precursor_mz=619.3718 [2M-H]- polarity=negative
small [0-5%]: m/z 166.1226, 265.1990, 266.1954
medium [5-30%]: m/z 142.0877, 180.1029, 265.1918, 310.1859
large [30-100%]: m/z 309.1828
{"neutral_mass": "310.1893", "formula": "C16H26N2O4", "precursor_ion": "C32H51N4O8-", "rdbe": "5", "groups": "carboxylic acid, amide, lactam", "smiles": "CC(C)CN1CC(C(=O)NC2(C(=O)O)CCCCC2)CC1=O", "instrument": "Bruker timsTOF Pro 2", "collision_energy": "stepped 20/40/60 eV", "ccs": "254.5"}
